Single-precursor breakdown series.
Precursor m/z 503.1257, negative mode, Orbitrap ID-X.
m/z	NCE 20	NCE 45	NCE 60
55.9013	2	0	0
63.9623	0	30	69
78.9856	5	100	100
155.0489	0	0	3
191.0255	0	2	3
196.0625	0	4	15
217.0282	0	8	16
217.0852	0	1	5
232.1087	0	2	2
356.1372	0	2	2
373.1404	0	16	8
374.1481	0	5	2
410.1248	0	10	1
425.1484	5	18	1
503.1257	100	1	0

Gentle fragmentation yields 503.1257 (C22H24ClN6O4S-) as the main ion, while stronger fragmentation makes 78.9856 (CH3O2S-) the main ion.
Which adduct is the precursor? [M-H]-. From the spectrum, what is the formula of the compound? C22H25ClN6O4S. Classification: Organoheterocyclic compounds > Oxazinanes > Morpholines. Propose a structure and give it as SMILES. COc1cc(N2CCOCC2)ccc1Nc1ncc(Cl)c(Nc2ccccc2NS(C)(=O)=O)n1.
